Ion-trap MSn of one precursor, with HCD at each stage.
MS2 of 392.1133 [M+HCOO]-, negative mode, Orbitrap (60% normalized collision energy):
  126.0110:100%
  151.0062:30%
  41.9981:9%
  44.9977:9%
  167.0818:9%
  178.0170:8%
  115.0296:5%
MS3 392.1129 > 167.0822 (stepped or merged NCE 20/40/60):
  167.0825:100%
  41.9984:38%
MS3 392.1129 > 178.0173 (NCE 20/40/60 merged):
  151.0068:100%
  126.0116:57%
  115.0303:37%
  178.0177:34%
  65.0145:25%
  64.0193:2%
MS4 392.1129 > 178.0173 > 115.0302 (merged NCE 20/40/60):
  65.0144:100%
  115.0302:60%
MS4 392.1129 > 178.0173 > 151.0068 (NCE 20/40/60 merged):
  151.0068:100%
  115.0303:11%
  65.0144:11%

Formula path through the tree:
C17H19ClN5O4- -(C9H8ClN3O2)-> C8H11N2O2-
C17H19ClN5O4- -(C9H14N2O4)-> C8H5ClN3- -(CHN)-> C7H4ClN2-
{"formula": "C16H18ClN5O2", "smiles": "NC(=O)C1(NC(=O)c2cnn(-c3ccc(Cl)cc3)n2)CCCCC1"}
